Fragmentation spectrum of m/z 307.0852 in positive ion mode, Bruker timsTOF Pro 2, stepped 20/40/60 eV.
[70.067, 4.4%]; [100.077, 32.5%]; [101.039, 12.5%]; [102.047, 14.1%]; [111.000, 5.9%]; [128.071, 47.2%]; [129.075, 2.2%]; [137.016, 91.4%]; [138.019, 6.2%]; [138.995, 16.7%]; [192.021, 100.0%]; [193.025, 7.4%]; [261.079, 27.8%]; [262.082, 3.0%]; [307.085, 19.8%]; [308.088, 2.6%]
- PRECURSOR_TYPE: [M+H]+
- Which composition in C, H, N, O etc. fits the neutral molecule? C15H15ClN2O3
- Neutral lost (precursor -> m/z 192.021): C5H9NO2
- Molecular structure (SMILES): O=C(O)C1CCCN1Cc1ncc(-c2ccccc2Cl)o1
